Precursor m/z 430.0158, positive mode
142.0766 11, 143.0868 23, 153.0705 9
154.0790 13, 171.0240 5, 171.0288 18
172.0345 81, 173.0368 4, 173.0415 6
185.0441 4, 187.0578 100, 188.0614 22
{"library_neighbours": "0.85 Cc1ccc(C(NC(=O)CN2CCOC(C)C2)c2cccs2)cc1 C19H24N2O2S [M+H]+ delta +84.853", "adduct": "[M+Na]+", "neutral_mass": "407.0262", "formula": "C18H15Cl2N3O2S", "smiles": "Cc1ccc(C(NC(=O)Cn2ncc(Cl)c(Cl)c2=O)c2cccs2)cc1", "instrument": "Bruker timsTOF Pro 2", "collision_energy": "60 eV", "ccs": "191.6"}
